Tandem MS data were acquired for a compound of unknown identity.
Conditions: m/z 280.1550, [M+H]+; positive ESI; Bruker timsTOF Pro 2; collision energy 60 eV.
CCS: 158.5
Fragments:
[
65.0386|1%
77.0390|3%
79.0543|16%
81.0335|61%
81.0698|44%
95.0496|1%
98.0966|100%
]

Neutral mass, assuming [M+H]+: 280.1550 - 1.0073 = 279.1477 Da.
Of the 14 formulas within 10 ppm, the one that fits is C15H21NO4 (+2.4 ppm, RDBE 6).
Product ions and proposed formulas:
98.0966 C6H12N+, loss of C9H10O4
81.0698 C6H9+, loss of C9H13NO4
81.0335 C5H5O+, loss of C10H17NO3
79.0543 C6H7+, loss of C9H15NO4
Matched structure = methyl 1-[3-(furan-2-yl)propanamido]cyclohexane-1-carboxylate, C15H21NO4, COC(=O)C1(NC(=O)CCc2ccco2)CCCCC1
